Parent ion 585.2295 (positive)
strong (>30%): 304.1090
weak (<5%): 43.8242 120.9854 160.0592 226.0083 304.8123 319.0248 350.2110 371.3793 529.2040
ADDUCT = [2M+Na]+
FORMULA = C13H19N3O2S
FRAGMENTS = 304.1090 C13H19N3NaO2S+
SMILES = c1c(C(=O)N2CC(C)SC(C)C2)nn2c1OCCC2
INSTRUMENT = Bruker timsTOF Pro 2
COLLISION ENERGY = 40 eV
CCS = 244.3
